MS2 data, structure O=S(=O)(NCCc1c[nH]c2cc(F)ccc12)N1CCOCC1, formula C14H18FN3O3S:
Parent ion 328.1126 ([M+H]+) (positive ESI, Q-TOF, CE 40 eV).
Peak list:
mz,intensity,formula
162.072,100,C10H9FN+
148.056,17,C9H7FN+
115.055,9,
135.061,6,
161.063,6,
142.066,5,C10H8N+
88.076,4,C4H10NO+
150.072,2,C9H9FN+
CCS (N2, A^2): 161.5
